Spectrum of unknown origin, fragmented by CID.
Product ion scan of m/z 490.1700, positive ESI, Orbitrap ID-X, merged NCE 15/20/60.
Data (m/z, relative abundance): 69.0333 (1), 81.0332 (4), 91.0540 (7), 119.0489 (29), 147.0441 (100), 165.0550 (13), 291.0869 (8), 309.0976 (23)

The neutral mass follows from [M+NH4]+ as 490.1700 - 18.0338 = 472.1362 Da.
With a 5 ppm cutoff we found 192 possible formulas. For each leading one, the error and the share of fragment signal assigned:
C19H25ClN4O8 +0.2 ppm, 100%
C18H25N4O9P +0.5 ppm, 100%
C23H19F3N4O4 +0.7 ppm, 100%
C24H24O10 -1.6 ppm, 100%
Equal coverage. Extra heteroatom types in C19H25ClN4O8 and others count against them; C24H24O10 stands (-1.6 ppm, RDBE 13).
Major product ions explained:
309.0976 C15H17O7+, loss of C9H11NO3
291.0869 C15H15O6+, loss of C9H13NO4
165.0550 C9H9O3+, loss of C15H19NO7
147.0441 C9H7O2+, loss of C15H21NO8; coumaroyl acylium
119.0489 C8H7O+, loss of C16H21NO9
91.0540 C7H7+, loss of C17H21NO10; benzyl/tropylium
81.0332 C5H5O+, loss of C19H23NO9
Annotation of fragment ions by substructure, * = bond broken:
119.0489 *C=Cc1ccc(O)cc1
Compound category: Fatty acyl glycosides
Structure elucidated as O=C(C=Cc1ccc(O)cc1)OCC1OC(OC(=Cc2ccccc2)C(=O)O)C(O)C(O)C1O; its formula is C24H24O10.
